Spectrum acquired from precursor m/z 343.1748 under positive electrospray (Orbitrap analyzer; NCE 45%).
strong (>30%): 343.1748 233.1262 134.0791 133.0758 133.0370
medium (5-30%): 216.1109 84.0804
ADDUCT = [M+Na]+
FORMULA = C16H24N4O3
PRECURSOR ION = C16H24N4NaO3+
RDBE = 7
SMILES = Cc1cnc(OC2CCN(C(=O)NCC3CCCO3)CC2)nc1
